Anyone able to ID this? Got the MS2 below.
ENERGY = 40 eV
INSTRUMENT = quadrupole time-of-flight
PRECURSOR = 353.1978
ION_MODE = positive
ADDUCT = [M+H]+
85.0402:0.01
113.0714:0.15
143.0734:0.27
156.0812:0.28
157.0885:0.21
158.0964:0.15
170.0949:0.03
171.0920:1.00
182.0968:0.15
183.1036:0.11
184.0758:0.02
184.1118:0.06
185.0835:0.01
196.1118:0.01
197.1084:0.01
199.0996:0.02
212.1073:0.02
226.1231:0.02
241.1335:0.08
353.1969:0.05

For [M+H]+ the neutral molecule weighs 353.1978 - 1.0073 = 352.1905.
Entry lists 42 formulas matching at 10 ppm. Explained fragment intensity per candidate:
C20H24N4O2 +1.7 ppm, 99%
C10H22F2N10O2 +2.8 ppm, 99%
C10H25FN10OS -3.5 ppm, 97%
C13H21FN10O +6.1 ppm, 99%
C16H20N10 +9.3 ppm, 92%
Candidate C20H24N4O2 preferred (+1.7 ppm, RDBE 11); candidates such as C10H22F2N10O2 achieve the same coverage only with more heteroatom kinds.
Formulas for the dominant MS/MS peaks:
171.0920 C11H11N2+, loss of C9H14N2O2
157.0885 C11H11N+, loss of C9H14N3O2
156.0812 C11H10N+, loss of C9H15N3O2
143.0734 C10H9N+, loss of C10H16N3O2
113.0714 C5H9N2O+, loss of C15H16N2O
Substructure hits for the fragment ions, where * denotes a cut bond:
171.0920 *NCc1ccc2nc(C)ccc2c1
157.0885 *Cc1ccc2nc(C)ccc2c1
156.0812 *Cc1ccc2nc(C)ccc2c1
143.0734 *c1ccc2nc(C)ccc2c1
Result: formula C20H24N4O2, SMILES CCn1cc(OC2COCC2NCc2ccc3nc(C)ccc3c2)cn1
Alternative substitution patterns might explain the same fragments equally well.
